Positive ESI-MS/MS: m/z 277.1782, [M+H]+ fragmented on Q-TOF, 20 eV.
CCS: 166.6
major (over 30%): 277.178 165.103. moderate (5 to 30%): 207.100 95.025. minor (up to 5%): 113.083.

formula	C13H20N6O
smiles	CCC(CC)n1ccc(C(=O)N(C)Cc2nnc[nH]2)n1
